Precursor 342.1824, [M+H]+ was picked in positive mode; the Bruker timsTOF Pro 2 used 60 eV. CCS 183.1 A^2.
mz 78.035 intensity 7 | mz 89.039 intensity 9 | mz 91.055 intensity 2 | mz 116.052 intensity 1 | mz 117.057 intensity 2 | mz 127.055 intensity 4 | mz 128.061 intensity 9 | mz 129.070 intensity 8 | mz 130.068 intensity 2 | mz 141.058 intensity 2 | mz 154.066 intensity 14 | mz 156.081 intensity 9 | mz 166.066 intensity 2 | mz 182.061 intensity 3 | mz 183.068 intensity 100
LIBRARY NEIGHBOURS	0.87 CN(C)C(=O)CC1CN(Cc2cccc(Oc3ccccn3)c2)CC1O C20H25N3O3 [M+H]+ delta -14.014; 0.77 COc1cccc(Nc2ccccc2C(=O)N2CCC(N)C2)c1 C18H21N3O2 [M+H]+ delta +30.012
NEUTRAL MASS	341.1739
CANDIDATE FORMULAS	C16H24FN3O4 (+0.1 ppm), C19H23N3O3 (+3.5 ppm), C14H24ClN7O (+6.0 ppm), C16H24F5NO (-7.9 ppm); 41 CHNOPSFCl formulas within 10 ppm
FORMULA	C19H23N3O3
FRAGMENTS	183.068 C12H9NO+, 182.061 C12H8NO+, 156.081 C11H10N+, 154.066 C11H8N+, 89.039 C7H5+, 78.035 C5H4N+
DIAGNOSTIC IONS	91.055 = benzyl/tropylium
SMILES	C(C(=O)NC)C1CN(Cc2cccc(Oc3ccccn3)c2)CC1O
NAME	rac-2-[(3R,4S)-4-hydroxy-1-{[3-(pyridin-2-yloxy)phenyl]methyl}pyrrolidin-3-yl]-N-methylacetamide
